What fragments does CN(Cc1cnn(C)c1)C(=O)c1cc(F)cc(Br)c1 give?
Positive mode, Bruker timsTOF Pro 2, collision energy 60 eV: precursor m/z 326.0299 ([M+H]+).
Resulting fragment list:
68.050 2, 83.061 3, 94.022 9, 95.061 68, 152.933 3, 172.940 100
Ion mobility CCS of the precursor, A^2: 173.7
